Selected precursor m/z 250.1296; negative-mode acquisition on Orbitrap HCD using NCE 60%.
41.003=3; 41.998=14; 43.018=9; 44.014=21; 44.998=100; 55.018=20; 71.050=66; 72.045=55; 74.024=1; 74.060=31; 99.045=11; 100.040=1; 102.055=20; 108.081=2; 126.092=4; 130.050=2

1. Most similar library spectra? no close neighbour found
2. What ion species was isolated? [M+HCOO]-
3. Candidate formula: C9H19NO4
4. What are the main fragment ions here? 99.045 C5H7O2-; 74.060 C3H8NO-; 72.045 C3H6NO-; 71.050 C4H7O-; 55.018 C3H3O-; 44.014 CH2NO-; 43.018 C2H3O-; 41.998 CNO-
5. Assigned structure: CC(C)(CO)C(O)C(=O)NCCCO
